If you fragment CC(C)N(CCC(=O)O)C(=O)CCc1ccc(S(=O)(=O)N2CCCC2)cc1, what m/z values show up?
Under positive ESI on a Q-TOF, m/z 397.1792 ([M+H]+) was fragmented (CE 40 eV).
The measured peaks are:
mz | I | Ion
----- | ----- | -----
70.0660 | 0.06 | C4H8N+
72.0453 | 0.06 | C3H6NO+
72.0816 | 0.42 | C4H10N+
90.0559 | 0.11 | C3H8NO2+
103.0553 | 0.03 | C8H7+
105.0702 | 0.07 | C8H9+
114.0921 | 0.18 | C6H12NO+
131.0496 | 0.03 | C9H7O+
132.1025 | 1.00 | C6H14NO2+
134.0277 | 0.31 | C4H8NO2S+
160.1128 | 0.18 | C11H14N+
169.0322 | 0.02 | C8H9O2S+
174.1283 | 0.13 | C12H16N+
186.1285 | 0.13 | C13H16N+
195.0119 | 0.03 | C9H7O3S+
238.0905 | 0.08 | C12H16NO2S+
265.1010 | 0.09 | C13H17N2O2S+
266.0852 | 0.37 | C13H16NO3S+
295.1114 | 0.02 | C14H19N2O3S+
337.1225 | 0.02 | C16H21N2O4S+
CCS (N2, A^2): 182.5
